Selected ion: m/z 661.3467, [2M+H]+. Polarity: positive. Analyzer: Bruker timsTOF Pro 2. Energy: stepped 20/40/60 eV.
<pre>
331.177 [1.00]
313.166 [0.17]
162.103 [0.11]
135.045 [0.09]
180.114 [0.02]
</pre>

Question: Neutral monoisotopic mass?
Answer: 330.1692
Question: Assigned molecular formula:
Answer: C17H22N4O3
Question: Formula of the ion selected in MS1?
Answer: C34H45N8O6+
Question: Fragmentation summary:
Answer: 331.177 C17H23N4O3+; 313.166 C17H21N4O2+; 162.103 C9H12N3+; 135.045 C8H7O2+
Question: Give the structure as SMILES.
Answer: COc1cccc(C(=O)NCC2CC(c3nncn3C)CC2O)c1
